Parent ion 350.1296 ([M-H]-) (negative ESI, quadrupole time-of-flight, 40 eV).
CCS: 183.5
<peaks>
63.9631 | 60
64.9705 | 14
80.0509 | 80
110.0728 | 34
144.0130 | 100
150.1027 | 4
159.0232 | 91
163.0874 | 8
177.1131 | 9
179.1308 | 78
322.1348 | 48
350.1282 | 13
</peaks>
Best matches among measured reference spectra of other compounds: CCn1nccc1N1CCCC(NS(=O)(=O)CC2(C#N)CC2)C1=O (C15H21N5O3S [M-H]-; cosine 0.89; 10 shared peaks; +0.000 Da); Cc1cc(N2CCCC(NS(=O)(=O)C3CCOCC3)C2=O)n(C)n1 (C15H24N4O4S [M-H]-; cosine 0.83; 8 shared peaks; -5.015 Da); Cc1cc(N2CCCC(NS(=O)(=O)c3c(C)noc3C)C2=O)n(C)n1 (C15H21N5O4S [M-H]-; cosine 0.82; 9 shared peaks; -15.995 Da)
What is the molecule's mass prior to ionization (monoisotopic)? 351.1365
What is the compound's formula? C15H21N5O3S
Which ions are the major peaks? 159.0232 C5H7N2O2S-; 144.0130 C5H6NO2S-; 80.0509 C5H6N-
Ring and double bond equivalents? 8
Annotation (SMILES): Cc1cc(N2CCCC(NS(=O)(=O)CC3(C#N)CC3)C2=O)n(C)n1
Name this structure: 1-(1-cyanocyclopropyl)-N-[1-(1,3-dimethyl-1H-pyrazol-5-yl)-2-oxopiperidin-3-yl]methanesulfonamide
